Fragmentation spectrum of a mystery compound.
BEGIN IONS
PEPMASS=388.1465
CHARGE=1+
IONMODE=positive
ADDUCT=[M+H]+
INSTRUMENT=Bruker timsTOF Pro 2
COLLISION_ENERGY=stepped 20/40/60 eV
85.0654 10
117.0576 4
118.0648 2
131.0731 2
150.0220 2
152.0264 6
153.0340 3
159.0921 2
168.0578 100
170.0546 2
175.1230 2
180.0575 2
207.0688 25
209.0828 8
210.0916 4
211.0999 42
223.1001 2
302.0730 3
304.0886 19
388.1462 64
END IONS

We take [M+H]+, so the intact neutral weighs 388.1465 - 1.0073 = 387.1392 Da.
Elemental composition C17H26ClN3O3S (+2.3 ppm, RDBE 6), picked from 111 formulas within 10 ppm.
Explained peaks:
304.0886 C12H19ClN3O2S+, loss of C5H8O
211.0999 C11H16ClN2+, loss of C6H11NO3S
209.0828 C11H14ClN2+, loss of C6H13NO3S
207.0688 C11H12ClN2+, loss of C6H15NO3S
168.0578 C9H11ClN+, loss of C8H16N2O3S
152.0264 C8H7ClN+, loss of C9H20N2O3S
85.0654 C5H9O+, loss of C12H18ClN3O2S
Answer: C17H26ClN3O3S, Cc1cccc(Cl)c1N1CCN(S(=O)(=O)N(C)C2CCOCC2)CC1
